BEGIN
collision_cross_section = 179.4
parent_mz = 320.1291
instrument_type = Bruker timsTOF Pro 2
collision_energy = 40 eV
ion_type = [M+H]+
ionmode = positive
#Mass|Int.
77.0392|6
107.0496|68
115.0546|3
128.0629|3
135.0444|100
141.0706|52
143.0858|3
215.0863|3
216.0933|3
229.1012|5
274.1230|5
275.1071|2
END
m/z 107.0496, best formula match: C7H7O+
Are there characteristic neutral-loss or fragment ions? 77.0392 = phenyl
Formula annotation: C20H17NO3
Total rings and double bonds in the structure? 13
Groups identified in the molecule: carboxylic acid, amide, benzene ring
Structure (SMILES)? O=C(Cc1cccc2ccccc12)NCc1ccc(C(=O)O)cc1
